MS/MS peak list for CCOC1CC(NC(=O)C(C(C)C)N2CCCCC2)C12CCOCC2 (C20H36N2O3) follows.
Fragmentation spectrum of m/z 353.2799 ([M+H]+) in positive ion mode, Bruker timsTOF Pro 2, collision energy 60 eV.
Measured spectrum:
# tall (30-100%)
140.1438 [C9H18N+]
# medium (5-30%)
84.0807 [C5H10N+], 110.0966 [C7H12N+], 125.1202 [C8H15N+]
